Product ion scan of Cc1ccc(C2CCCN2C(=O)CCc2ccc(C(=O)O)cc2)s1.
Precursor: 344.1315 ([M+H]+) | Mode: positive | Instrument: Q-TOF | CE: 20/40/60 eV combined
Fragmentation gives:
strong (>30%): 151.059 [C9H11S+]
medium (5-30%): 105.071 [C8H9+] 111.028 [C6H7S+] 115.055 [C9H7+] 117.071 [C9H9+] 136.035 [C8H8S+] 168.085 [C9H14NS+] 344.132 [C19H22NO3S+]
weak (<5%): 91.055 [C7H7+] 135.027 [C8H7S+] 149.043 [C9H9S+] 149.060 [C9H9O2+]
